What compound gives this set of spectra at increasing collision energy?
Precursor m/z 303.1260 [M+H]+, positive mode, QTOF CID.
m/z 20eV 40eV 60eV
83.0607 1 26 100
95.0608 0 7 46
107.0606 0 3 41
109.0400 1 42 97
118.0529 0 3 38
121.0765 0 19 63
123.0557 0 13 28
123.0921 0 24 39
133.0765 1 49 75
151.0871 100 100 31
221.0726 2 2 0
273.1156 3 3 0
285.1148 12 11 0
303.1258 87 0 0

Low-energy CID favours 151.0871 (C8H11N2O+), whereas high-energy CID favours 83.0607 (C4H7N2+).
FRAGMENTS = 285.1148 C15H14FN4O+, 151.0871 C8H11N2O+, 133.0765 C8H9N2+, 123.0921 C7H11N2+, 123.0557 C6H7N2O+, 121.0765 C7H9N2+, 118.0529 C7H6N2+, 109.0400 C5H5N2O+
FORMULA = C15H15FN4O2
SMILES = Cn1ccnc1C1OCCC1Nc1nc2cc(F)ccc2o1
